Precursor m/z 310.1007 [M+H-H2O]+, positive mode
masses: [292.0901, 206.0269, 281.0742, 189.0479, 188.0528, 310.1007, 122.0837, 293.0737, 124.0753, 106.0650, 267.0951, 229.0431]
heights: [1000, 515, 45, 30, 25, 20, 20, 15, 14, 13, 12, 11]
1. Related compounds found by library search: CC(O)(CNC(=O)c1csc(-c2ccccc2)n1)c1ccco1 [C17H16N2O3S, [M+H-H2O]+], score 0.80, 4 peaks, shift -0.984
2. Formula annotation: C17H17N3O2S
3. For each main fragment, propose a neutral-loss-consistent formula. 292.0901 C17H14N3S+; 281.0742 C16H13N2OS+
4. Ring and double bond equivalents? 11
5. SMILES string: C(=O)(NCC(O)c1cccn1C)c1csc(-c2ccccc2)n1
6. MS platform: Orbitrap ID-X
7. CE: NCE 30%
